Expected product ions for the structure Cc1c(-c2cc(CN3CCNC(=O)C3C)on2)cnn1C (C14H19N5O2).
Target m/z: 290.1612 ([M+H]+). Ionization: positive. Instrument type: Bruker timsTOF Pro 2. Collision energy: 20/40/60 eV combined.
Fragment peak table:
High [30-100%] | 99.093 [C5H11N2+]; 127.087 [C6H11N2O+]; 193.110 [C9H13N4O+]; 219.125 [C11H15N4O+]; 262.167 [C13H20N5O+]
Mid [5-30%] | 70.066 [C4H8N+]; 122.072 [C6H8N3+]; 148.088 [C8H10N3+]; 164.083 [C8H10N3O+]; 176.083 [C9H10N3O+]; 191.130 [C10H15N4+]; 290.161 [C14H20N5O2+]
Low [0-5%] | 82.066 [C5H8N+]; 110.072 [C5H8N3+]; 124.088 [C6H10N3+]; 162.104
